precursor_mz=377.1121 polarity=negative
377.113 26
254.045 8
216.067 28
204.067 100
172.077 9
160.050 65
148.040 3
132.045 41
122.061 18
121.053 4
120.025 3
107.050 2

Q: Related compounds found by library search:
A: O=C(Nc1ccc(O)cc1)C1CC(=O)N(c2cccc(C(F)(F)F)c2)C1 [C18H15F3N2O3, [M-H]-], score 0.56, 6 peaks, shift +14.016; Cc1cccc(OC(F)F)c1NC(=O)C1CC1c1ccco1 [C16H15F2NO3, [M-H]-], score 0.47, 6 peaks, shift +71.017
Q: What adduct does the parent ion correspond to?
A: [M-H]-
Q: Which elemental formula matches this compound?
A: C19H17F3N2O3
Q: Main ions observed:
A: 216.067 C12H10NO3-; 204.067 C11H10NO3-; 132.045 C8H6NO-
Q: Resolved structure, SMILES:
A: Cc1ccc(NC(=O)C2CC(=O)N(c3cccc(C(F)(F)F)c3)C2)c(O)c1
Q: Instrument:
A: Bruker timsTOF Pro 2
Q: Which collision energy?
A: stepped 20/40/60 eV
Q: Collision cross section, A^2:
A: 191.8
